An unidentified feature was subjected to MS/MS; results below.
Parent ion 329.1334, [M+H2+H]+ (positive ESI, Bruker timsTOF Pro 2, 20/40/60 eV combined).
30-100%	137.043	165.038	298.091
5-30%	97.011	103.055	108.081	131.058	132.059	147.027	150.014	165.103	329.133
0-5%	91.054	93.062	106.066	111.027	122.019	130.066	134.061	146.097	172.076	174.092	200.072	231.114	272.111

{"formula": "C13H13F3N6O", "rdbe": "9", "name": "N-(2-cyanoethyl)-3-methyl-N-(3,3,3-trifluoropropyl)-3H-[1,2,3]triazolo[4,5-b]pyridine-6-carboxamide", "smiles": "O=C(c1cnc2c(c1)nnn2C)N(CCC#N)CCC(F)(F)F"}
